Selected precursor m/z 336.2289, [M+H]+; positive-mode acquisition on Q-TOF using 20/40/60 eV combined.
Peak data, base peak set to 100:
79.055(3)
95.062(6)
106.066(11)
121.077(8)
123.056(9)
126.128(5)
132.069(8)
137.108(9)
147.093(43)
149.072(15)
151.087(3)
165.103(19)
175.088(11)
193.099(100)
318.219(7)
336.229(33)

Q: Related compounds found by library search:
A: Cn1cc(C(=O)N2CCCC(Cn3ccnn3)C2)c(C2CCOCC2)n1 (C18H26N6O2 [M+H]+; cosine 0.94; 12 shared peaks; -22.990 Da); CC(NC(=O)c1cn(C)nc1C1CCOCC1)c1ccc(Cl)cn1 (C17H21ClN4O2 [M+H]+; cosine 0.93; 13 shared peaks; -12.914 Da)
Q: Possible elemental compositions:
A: C15H30FN3O4 (-1.2 ppm), C18H29N3O3 (+2.2 ppm), C16H34NO4P (-2.7 ppm), C18H29F4N (-5.9 ppm), C15H33N3O3S (-7.9 ppm); 16 CHNOPSFCl formulas within 10 ppm
Q: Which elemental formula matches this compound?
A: C18H29N3O3
Q: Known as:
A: N-(2-cyclohexyl-2-hydroxyethyl)-1-methyl-3-(oxan-4-yl)-1H-pyrazole-4-carboxamide
Q: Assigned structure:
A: Cn1cc(C(=O)NCC(O)C2CCCCC2)c(C2CCOCC2)n1
